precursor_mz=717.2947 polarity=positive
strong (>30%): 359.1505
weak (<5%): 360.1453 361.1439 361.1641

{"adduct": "[2M+H]+", "formula": "C21H18N4O2", "instrument": "Bruker timsTOF Pro 2", "collision_energy": "20 eV", "ccs": "270.3"}
